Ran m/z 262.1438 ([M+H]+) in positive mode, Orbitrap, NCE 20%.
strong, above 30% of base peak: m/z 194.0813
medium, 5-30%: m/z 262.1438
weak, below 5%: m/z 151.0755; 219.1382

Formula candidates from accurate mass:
C15H19NO3 (+0.1 ppm), C8H19N7OS (-2.5 ppm), C10H20ClN5O (+3.4 ppm), C9H20N5O2P (+4.1 ppm), C12H20FNO4 (-4.3 ppm); 6 CHNOPSFCl formulas within 5 ppm
Molecular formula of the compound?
C15H19NO3
Formula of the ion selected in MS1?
C15H20NO3+
Pathway/superclass/class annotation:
Alkaloids > Pseudoalkaloids
Identify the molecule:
Zinnimidine
Propose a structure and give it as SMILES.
COc1c(C)c(OCC=C(C)C)cc2c1CNC2=O
